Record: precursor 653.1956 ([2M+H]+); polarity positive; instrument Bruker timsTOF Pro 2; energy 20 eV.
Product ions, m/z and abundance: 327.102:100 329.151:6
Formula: C14H18N2O5S
Precursor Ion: C28H37N4O10S2+
